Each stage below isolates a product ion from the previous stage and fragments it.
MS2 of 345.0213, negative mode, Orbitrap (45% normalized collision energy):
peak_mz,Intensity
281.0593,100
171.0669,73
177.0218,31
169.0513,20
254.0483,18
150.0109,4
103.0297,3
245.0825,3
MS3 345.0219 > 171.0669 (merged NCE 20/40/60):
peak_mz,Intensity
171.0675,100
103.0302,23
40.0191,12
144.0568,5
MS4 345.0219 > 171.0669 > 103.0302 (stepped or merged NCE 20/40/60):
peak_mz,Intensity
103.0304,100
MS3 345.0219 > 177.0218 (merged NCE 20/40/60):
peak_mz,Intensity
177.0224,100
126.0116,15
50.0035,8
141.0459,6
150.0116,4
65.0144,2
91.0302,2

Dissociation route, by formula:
C15H10ClN4O2S- -(C6H3ClO2S)-> C9H7N4-
ADDUCT	[M-H]-
FORMULA	C15H11ClN4O2S
SMILES	O=S(=O)(Nc1ccc(-c2cncnc2)cn1)c1cccc(Cl)c1
